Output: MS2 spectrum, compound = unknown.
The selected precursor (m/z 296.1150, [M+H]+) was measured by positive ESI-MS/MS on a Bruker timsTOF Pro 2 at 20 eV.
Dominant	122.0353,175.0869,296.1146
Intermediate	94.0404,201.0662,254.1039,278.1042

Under [M+H]+, neutral M equals 296.1150 - 1.0073 = 295.1077 Da.
Considering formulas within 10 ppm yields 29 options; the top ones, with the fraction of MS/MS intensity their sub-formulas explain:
C12H14FN5O3 -1.2 ppm, 100%
C15H13N5O2 +2.7 ppm, 100%
C13H18N3O3P -2.9 ppm, 100%
C12H17N5O2S -8.7 ppm, 96%
C12H23ClNO3P -9.1 ppm, 96%
Coverage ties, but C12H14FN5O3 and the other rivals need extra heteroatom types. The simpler C15H13N5O2 is right (+2.7 ppm; RDBE 12).
The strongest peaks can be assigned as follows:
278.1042 C15H12N5O+, loss of water (H2O)
254.1039 C13H12N5O+, loss of C2H2O
201.0662 C11H9N2O2+, loss of C4H5N3
175.0869 C10H11N2O+, loss of C5H3N3O
122.0353 C5H4N3O+, loss of C10H10N2O
94.0404 C4H4N3+, loss of C11H10N2O2
Bond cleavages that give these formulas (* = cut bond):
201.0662 *C(=O)Nc1cccc(-c2ncc(C)o2)c1
175.0869 *Nc1cccc(-c2ncc(C)o2)c1
122.0353 *C(=O)c1nccnc1N
94.0404 *c1nccnc1N
Record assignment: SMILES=Cc1cnc(-c2cccc(NC(=O)c3nccnc3N)c2)o1; formula=C15H13N5O2
